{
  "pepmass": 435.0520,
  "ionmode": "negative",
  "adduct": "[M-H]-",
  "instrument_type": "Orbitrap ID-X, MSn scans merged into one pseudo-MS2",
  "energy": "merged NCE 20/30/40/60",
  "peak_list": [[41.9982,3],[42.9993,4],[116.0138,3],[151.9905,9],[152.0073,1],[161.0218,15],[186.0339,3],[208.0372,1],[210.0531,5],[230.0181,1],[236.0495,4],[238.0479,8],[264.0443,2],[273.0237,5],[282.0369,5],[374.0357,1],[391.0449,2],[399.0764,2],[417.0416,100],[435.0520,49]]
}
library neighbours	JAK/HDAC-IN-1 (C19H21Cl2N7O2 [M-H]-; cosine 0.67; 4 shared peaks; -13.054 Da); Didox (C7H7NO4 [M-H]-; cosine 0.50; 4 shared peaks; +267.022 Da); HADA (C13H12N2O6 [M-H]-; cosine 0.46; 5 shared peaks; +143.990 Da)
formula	C19H13BClF3N2O4
precursor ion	C19H12BClF3N2O4-
neutral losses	H2O (water) to 417.0416
groups	amide, benzene ring, pyridine, trifluoromethyl, aryl chloride
smiles	O=C(Nc1ccc(Cl)cc1B(O)O)c1ccc(Oc2ccc(C(F)(F)F)cc2)nc1
name	HSL-IN-1
